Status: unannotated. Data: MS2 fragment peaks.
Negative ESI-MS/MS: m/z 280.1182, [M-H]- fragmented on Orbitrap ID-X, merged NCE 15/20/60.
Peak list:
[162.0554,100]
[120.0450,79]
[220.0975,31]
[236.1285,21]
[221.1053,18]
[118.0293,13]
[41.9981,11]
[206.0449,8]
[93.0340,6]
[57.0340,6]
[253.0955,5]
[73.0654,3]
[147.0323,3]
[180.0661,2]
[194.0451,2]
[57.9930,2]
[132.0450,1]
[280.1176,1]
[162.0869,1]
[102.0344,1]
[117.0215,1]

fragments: 220.0975 C12H14NO3-; 162.0554 C9H8NO2-; 120.0450 C7H6NO-
diagnostic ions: 41.9981 = cyanate
formula: C14H19NO5
smiles: COc1ccccc1C(NC(=O)OC(C)(C)C)C(=O)O
